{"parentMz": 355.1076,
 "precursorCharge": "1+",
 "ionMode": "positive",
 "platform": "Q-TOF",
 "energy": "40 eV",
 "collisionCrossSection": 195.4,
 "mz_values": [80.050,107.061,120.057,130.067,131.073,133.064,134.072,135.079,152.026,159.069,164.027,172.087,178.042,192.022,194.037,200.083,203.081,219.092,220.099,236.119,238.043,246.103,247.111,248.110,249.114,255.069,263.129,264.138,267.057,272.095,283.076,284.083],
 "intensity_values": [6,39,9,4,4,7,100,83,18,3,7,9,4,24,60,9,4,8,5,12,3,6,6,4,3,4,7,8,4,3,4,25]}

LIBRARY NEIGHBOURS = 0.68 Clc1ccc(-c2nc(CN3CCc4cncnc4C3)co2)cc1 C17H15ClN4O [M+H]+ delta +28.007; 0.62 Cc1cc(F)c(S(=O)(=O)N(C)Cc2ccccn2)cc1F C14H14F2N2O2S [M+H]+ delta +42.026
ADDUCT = [M+H]+
NEUTRAL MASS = 354.0996
CANDIDATE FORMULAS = C17H15ClN6O (+2.1 ppm), C16H15N6O2P (+2.6 ppm), C15H22F3O2PS (-7.6 ppm), C10H11F5N8O (+7.7 ppm); 113 CHNOPSFCl formulas within 10 ppm
FORMULA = C17H15ClN6O
FRAGMENTS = 134.072 C7H8N3+, 107.061 C6H7N2+
SMILES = Cc1c(C(=O)N2CCc3cncnc3C2)nnn1-c1cccc(Cl)c1
